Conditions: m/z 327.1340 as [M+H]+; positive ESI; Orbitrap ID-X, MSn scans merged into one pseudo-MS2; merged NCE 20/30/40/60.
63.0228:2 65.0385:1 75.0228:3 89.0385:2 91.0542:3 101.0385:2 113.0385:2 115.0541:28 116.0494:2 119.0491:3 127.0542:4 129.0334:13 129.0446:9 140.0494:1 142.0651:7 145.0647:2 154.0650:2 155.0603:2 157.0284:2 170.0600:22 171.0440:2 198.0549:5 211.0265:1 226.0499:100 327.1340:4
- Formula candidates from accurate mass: C18H18N2O4 (+0.2 ppm), C10H20ClFN6O3 (-0.7 ppm), C15H22ClF3O2 (+2.1 ppm), C19H14N6 (-3.9 ppm); 28 CHNOPSFCl formulas within 5 ppm
- Which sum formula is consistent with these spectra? C18H18N2O4
- Degrees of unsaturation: 11
- Identify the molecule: 1-METHYL-4-OXO-N-[(OXOLAN-2-YL)METHYL]-1H,4H-CHROMENO[4,3-B]PYRROLE-2-CARBOXAMIDE
- Please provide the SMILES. C1CCC(CNC(=O)c2cc3c(=O)oc4ccccc4c3n2C)O1
